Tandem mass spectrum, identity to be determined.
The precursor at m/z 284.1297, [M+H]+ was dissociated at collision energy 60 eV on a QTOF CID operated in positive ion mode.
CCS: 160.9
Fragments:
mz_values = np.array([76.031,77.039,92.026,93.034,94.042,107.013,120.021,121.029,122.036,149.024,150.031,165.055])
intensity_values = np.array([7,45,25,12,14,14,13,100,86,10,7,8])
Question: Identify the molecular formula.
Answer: C14H18FNO4
Question: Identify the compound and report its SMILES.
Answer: C1C(F)CN(C(=O)c2cccc(OC)c2OC)C1CO
Question: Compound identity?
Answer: [(2S,4S)-1-(2,3-dimethoxybenzoyl)-4-fluoropyrrolidin-2-yl]methanol
